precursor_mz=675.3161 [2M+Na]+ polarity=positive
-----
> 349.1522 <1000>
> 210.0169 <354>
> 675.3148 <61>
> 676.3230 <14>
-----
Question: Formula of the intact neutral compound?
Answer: C19H22N2O3
Question: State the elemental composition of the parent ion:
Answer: C38H44N4NaO6+
Question: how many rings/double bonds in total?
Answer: 10
Question: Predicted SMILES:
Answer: CC1CC2CCCCC2N1C(=O)c1ccc(-c2ccco2)[nH]c1=O
Question: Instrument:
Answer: Bruker timsTOF Pro 2
Question: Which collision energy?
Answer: stepped 20/40/60 eV
Question: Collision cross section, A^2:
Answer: 272.6
